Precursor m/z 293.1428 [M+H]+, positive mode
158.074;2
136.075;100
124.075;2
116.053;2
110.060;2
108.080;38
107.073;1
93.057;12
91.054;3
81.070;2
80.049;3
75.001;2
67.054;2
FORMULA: C14H20N4OS
GROUPS: pyridine
SMILES: Cc1cc(C)c(CNc2nc(C(C)(C)C)ns2)c(=O)[nH]1
INSTRUMENT: Orbitrap ID-X
COLLISION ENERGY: 60% (normalized)
